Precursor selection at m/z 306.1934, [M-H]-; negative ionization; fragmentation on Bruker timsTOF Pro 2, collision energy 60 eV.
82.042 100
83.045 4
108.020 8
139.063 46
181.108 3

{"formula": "C15H25N5O2", "precursor_ion": "C15H24N5O2-", "groups": "amide, urea, pyrazole", "smiles": "CC(C)n1nccc1NC(=O)CNC(=O)NC1CCCCC1"}
